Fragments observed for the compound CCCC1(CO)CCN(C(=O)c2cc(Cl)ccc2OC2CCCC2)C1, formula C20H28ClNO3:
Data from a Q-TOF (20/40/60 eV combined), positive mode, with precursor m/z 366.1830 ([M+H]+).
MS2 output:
84.081 (3%) C5H10N+
98.097 (3%) C6H12N+
99.000 (8%) C5H4Cl+
126.128 (34%) C8H16N+
126.995 (10%) C6H4ClO+
144.139 (85%) C8H18NO+
154.990 (64%) C7H4ClO2+
298.121 (100%) C15H21ClNO3+
366.184 (20%) C20H29ClNO3+
Ion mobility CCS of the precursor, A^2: 190.2
